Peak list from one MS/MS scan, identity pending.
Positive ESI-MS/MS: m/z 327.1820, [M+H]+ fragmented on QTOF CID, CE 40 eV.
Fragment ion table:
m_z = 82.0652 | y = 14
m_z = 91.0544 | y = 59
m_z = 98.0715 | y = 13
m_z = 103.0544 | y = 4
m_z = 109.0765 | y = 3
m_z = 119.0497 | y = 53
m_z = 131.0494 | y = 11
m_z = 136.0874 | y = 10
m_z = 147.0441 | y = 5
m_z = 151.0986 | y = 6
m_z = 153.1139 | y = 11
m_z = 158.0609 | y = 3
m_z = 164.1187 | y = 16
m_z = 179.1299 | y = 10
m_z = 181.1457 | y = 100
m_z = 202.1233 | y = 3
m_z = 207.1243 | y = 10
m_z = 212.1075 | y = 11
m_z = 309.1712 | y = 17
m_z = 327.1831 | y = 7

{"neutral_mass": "326.1743", "precursor_ion": "C18H23N4O2+", "fragments": "181.1457 C9H17N4+, 119.0497 C8H7O+, 91.0544 C7H7+", "diagnostic_ions": "91.0544 = benzyl/tropylium", "formula": "C18H22N4O2", "rdbe": "10", "groups": "amide, benzene ring, piperidine", "smiles": "CCn1cnnc1C1CCN(C(=O)C2Cc3ccccc3O2)CC1", "name": "1-(2,3-dihydro-1-benzofuran-2-carbonyl)-4-(4-ethyl-4H-1,2,4-triazol-3-yl)piperidine"}
